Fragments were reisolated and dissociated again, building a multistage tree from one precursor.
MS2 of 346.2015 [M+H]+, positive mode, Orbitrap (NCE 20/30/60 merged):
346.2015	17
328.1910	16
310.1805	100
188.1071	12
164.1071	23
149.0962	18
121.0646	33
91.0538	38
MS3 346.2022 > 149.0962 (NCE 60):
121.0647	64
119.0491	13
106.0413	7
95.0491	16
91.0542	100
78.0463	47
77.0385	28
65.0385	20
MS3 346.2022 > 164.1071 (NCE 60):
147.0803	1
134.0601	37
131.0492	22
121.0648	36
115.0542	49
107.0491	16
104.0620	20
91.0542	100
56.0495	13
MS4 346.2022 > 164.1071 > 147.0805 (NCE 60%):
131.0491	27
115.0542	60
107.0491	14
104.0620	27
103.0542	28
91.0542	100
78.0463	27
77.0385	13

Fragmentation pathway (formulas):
C20H28NO4+ -(C10H15NO3)-> C10H13O+
C20H28NO4+ -(C10H14O3)-> C10H14NO+ -(H3N)-> C10H11O+
Q: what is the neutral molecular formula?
C20H27NO4
SMILES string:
COc1ccc(C(O)C(C)NC(C)C(O)c2ccc(OC)cc2)cc1
